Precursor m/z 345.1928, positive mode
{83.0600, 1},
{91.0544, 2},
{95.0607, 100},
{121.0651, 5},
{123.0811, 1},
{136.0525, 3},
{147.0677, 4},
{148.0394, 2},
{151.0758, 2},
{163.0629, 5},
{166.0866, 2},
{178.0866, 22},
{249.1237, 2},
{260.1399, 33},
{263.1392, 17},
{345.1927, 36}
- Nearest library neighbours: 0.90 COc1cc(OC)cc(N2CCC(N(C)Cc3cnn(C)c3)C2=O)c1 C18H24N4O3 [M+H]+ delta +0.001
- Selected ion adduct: [M+H]+
- What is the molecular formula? C18H24N4O3
- State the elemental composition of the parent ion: C18H25N4O3+
- Proposed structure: COc1cc(OC)cc(N2CCC(N(C)Cc3ccnn3C)C2=O)c1
- Instrument: Bruker timsTOF Pro 2
- Energy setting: stepped 20/40/60 eV
- CCS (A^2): 179.6
